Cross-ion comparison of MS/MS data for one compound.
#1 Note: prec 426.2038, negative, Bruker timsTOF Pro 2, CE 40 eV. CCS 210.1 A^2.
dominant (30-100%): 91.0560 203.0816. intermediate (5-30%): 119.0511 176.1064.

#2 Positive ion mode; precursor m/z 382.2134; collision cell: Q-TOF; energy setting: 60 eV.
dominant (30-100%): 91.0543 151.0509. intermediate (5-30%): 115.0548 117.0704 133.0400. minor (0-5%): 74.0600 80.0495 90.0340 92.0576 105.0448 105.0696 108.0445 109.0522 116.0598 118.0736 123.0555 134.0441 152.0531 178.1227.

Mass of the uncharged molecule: 381.2056 from 426.2038 as [M+HCOO]-, 381.2061 from 382.2134 as [M+H]+.
1. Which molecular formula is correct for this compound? C22H27N3O3
2. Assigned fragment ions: from the [M+HCOO]- precursor, 203.0816 C11H11N2O2-; 176.1064 C11H14NO-; 119.0511 C8H7O-; 91.0560 C7H7-
3. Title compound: 2-benzyl-N-{[2-(cyclopropylmethoxy)pyridin-4-yl]methyl}morpholine-4-carboxamide
4. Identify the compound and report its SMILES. O1CCN(C(=O)NCc2ccnc(OCC3CC3)c2)CC1Cc1ccccc1
